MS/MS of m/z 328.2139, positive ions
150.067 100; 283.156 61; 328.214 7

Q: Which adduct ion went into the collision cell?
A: [M+H]+
Q: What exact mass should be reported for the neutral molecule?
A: 327.2059
Q: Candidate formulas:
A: C15H26FN5O2 (-1.3 ppm), C18H25N5O (+2.2 ppm), C14H30FNO6 (+2.8 ppm), C16H30N3O2P (-2.9 ppm), C13H31FN3O3P (-6.4 ppm); 17 CHNOPSFCl formulas within 10 ppm
Q: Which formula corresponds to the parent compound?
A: C18H25N5O
Q: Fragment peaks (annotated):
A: 283.156 C16H19N4O+; 150.067 C7H8N3O+
Q: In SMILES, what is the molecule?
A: Cc1ccc(C(CNC(=O)c2cnn3c2NCCC3)N(C)C)cc1
Q: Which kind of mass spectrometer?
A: Bruker timsTOF Pro 2
Q: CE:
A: 20 eV
Q: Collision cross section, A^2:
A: 185.6
